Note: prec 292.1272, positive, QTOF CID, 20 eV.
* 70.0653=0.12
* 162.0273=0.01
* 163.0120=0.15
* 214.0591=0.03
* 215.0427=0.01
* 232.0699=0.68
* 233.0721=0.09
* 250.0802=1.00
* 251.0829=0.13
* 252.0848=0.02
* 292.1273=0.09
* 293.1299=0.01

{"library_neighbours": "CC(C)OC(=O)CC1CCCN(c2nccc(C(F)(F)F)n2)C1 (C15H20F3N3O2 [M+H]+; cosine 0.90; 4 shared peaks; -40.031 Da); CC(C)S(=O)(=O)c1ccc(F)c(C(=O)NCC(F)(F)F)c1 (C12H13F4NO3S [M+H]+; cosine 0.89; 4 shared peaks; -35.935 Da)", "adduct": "[M+H]+", "neutral_mass": "291.1195", "formula": "C12H16F3N3O2", "smiles": "CC(C)OC1CC(NC(=O)c2nc[nH]c2C(F)(F)F)C1"}
